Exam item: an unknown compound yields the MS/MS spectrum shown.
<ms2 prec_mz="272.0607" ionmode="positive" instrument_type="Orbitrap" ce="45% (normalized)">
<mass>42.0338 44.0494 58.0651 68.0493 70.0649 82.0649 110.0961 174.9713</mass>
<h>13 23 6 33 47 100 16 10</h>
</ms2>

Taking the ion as [M+H]+, the neutral mass is 272.0607 - 1.0073 = 271.0534 Da.
Got 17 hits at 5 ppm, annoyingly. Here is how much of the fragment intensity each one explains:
C7H12F2N3O4P +0.3 ppm, 100%
C8H12ClF2N3O3 -0.4 ppm, 100%
C13H15Cl2NO +1.3 ppm, 100%
C12H15ClNO2P +2.0 ppm, 100%
C8H14FNO6S +3.1 ppm, 100%
Equal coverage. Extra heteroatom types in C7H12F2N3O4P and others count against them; C13H15Cl2NO stands (+1.3 ppm, RDBE 6).
Proposed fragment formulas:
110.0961 C7H12N+, loss of C6H4Cl2O
82.0649 C5H8N+, loss of C8H8Cl2O
70.0649 C4H8N+, loss of C9H8Cl2O
68.0493 C4H6N+, loss of C9H10Cl2O
44.0494 C2H6N+, loss of C11H10Cl2O
Into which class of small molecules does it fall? Halobenzenes
Final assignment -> Clorgiline, C13H15Cl2NO, c1(Cl)ccc(OCCCN(C)CC#C)c(Cl)c1
